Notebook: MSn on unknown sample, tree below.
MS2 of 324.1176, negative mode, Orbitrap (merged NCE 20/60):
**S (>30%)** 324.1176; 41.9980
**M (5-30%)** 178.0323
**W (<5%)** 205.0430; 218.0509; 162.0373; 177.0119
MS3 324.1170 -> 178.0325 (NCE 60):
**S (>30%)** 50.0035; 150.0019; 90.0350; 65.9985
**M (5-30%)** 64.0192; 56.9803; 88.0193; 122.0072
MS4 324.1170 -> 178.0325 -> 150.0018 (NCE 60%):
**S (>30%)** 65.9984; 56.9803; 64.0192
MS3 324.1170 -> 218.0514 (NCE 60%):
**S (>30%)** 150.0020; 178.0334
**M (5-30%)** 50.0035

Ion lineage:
C18H18N3OS- -(C7H8N)-> C11H10N2OS-
1. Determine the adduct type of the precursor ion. [M-H]-
2. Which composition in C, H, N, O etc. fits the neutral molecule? C18H19N3OS
3. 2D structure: Cc1ccc(NCc2nc3sc4c(c3c(=O)[nH]2)CCCC4)cc1
4. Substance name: 2-(4-toluidinomethyl)-5,6,7,8-tetrahydro[1]benzothieno[2,3-d]pyrimidin-4-ol
